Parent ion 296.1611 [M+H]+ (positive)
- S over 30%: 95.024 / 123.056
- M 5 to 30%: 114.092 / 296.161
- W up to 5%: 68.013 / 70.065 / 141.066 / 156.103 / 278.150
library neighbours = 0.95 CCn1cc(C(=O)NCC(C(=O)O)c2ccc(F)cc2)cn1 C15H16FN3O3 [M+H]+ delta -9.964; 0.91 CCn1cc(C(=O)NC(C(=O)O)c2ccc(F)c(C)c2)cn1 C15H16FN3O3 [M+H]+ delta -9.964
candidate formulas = C14H21N3O4 (+2.1 ppm), C12H18FN7O (-6.3 ppm), C11H25N3O4S (-9.3 ppm); 19 CHNOPSFCl formulas within 10 ppm
formula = C14H21N3O4
fragments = 156.103 C8H14NO2+, 123.056 C6H7N2O+, 114.092 C6H12NO+, 95.024 C4H3N2O+
rdbe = 6
smiles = CCn1cc(C(=O)N(CCC(=O)O)CC2CCCO2)cn1
instrument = Bruker timsTOF Pro 2
collision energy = stepped 20/40/60 eV
ccs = 168.0
